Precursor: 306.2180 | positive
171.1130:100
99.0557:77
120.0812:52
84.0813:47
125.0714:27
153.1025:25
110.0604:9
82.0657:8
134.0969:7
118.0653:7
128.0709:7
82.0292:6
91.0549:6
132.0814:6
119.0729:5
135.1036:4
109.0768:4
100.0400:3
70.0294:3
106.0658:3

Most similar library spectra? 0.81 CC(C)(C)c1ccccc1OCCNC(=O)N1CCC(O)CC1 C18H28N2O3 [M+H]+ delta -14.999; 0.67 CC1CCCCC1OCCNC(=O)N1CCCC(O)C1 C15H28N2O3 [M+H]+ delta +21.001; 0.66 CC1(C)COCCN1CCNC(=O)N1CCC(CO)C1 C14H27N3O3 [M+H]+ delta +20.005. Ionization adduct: [M+H]+. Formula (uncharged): C17H27N3O2. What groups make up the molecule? alcohol; aniline nitrogen; urea; benzene ring; piperidine. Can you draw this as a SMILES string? C1CN(C(=O)NCCN(CC)c2ccccc2C)CCC1O. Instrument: Bruker timsTOF Pro 2. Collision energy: 60 eV. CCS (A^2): 176.0.
